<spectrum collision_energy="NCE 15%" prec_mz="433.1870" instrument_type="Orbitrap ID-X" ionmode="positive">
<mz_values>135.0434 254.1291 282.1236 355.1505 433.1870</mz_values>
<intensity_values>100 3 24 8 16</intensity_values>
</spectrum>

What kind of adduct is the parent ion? [M+H]+
Monoisotopic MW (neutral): 432.1798
Which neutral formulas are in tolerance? C24H24N4O4 (-0.1 ppm), C16H34ClN2O7P (+1.2 ppm), C19H25ClN8O2 (+1.9 ppm), C25H20N8 (-3.2 ppm); 85 CHNOPSFCl formulas within 5 ppm
Formula: C24H24N4O4
What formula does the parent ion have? C24H25N4O4+
Class-specific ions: 135.0434 = methylenedioxybenzyl or methoxybenzoyl
What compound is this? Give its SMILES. CC(C)Cc1nnc(-c2cc3ccccc3n2CC(=O)NCc2ccc3c(c2)OCO3)o1
